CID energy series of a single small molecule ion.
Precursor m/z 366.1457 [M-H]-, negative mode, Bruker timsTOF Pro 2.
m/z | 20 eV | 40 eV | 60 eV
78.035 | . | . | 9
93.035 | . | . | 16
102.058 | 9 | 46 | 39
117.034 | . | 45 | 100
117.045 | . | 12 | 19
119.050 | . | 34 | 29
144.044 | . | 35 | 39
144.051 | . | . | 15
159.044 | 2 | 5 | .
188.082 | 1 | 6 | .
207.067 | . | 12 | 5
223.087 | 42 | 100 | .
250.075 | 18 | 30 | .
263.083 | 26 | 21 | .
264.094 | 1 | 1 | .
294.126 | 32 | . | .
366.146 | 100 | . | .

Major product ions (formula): 294.126 C17H16N3O2-; 263.083 C16H11N2O2-; 102.058 C4H8NO2-. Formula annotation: C20H21N3O4. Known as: N-({[(1-benzofuran-2-yl)(pyridin-3-yl)methyl]carbamoyl}methyl)-2-methoxy-N-methylacetamide. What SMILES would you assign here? COCC(=O)N(C)CC(=O)NC(c1cccnc1)c1cc2ccccc2o1.
